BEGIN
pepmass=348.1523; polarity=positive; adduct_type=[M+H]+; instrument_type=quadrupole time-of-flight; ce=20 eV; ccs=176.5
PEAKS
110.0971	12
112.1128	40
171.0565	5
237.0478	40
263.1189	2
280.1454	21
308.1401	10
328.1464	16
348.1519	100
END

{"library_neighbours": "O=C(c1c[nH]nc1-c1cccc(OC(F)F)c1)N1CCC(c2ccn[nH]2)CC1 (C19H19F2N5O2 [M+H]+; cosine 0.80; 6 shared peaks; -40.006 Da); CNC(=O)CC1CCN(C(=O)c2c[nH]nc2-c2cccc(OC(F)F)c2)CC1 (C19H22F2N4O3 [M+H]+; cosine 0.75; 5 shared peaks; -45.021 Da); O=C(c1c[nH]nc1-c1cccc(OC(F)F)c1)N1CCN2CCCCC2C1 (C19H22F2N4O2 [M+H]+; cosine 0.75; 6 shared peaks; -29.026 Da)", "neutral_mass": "347.1445", "formula": "C18H19F2N3O2", "fragments": "328.1464 C18H19FN3O2+; 237.0478 C11H7F2N2O2+; 112.1128 C7H14N+", "smiles": "O=C(c1c[nH]nc1-c1cccc(OC(F)F)c1)N1CCCC2(CC2)C1"}
